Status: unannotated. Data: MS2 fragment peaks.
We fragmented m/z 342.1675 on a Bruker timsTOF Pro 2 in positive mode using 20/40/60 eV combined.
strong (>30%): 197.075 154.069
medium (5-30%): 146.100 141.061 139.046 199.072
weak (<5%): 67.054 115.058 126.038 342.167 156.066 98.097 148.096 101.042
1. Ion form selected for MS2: [M+H]+
2. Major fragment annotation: 197.075 C9H13N2OS+, 154.069 C8H12NS+, 146.100 C7H16NS+, 141.061 C7H11NS+, 139.046 C7H9NS+
3. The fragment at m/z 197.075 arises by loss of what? C7H15NS
4. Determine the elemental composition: C16H27N3OS2
5. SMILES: C1(SC)CCC(N(C)C(=O)NCCc2nc(CC)c(C)s2)C1
6. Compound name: 3-[2-(4-ethyl-5-methyl-1,3-thiazol-2-yl)ethyl]-1-methyl-1-[3-(methylsulfanyl)cyclopentyl]urea
